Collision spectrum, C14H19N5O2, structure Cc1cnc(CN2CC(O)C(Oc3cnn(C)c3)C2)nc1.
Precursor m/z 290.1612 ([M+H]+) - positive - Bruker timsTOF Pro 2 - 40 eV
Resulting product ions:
strong (>30%): 136.0876 176.1189
medium (5-30%): 108.0686 107.0609 174.1031 82.0653 80.0496 95.0607
weak (<5%): 147.0924 196.1079 192.1133 68.0494
